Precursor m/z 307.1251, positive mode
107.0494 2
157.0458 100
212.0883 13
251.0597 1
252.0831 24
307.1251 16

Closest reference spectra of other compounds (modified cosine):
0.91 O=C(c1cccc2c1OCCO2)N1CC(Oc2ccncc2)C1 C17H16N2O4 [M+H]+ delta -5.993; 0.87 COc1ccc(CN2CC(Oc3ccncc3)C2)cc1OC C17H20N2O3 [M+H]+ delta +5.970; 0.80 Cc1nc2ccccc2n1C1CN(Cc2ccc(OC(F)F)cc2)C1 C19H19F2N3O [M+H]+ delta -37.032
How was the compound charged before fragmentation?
[M+H]+
Which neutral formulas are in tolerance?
C16H16F2N2O2 (-0.5 ppm), C21H19Cl (+1.0 ppm), C13H20ClF5 (+1.5 ppm); 22 CHNOPSFCl formulas within 5 ppm
Which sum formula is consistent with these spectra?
C16H16F2N2O2
MS2 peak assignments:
212.0883 C11H12F2NO+; 157.0458 C8H7F2O+
Give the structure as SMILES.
FC(F)Oc1ccc(CN2CC(Oc3ccncc3)C2)cc1
Instrument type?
Orbitrap ID-X
Energy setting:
NCE 20%
